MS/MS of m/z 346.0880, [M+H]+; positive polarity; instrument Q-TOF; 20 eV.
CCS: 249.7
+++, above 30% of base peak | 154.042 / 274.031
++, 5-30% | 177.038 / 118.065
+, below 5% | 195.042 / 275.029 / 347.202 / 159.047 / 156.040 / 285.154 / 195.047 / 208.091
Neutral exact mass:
345.0802
Write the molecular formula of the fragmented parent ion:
C15H21ClNO4S+
Fragment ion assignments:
274.031 C11H13ClNO3S+, 154.042 C8H9ClN+, 118.065 C8H8N+
Give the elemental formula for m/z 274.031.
C11H13ClNO3S+
Which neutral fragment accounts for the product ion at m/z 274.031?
C4H8O
State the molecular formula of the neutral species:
C15H20ClNO4S
Ring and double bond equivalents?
6
Q: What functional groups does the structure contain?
amide; benzene ring; morpholine; aryl chloride
Deduced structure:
CC1(C)COC(c2cccc(Cl)c2)CN1C(=O)CS(C)(=O)=O
